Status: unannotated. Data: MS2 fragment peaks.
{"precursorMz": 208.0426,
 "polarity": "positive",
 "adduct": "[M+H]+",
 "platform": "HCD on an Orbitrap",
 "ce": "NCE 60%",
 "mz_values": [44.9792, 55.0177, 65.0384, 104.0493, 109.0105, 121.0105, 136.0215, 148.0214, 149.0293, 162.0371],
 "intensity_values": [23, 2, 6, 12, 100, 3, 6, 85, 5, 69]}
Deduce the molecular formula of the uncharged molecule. C10H9NO2S
SMILES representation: O=C(O)CCc1nc2ccccc2s1
